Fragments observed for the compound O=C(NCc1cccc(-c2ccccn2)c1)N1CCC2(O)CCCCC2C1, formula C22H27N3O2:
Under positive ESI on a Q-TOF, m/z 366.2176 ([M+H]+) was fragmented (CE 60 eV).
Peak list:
[[67.0549,9%] [79.0550,7%] [93.0705,6%] [109.1018,23%] [138.1283,19%] [167.0735,56%] [168.0810,100%] [211.0871,49%]]
Collision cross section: 183.8
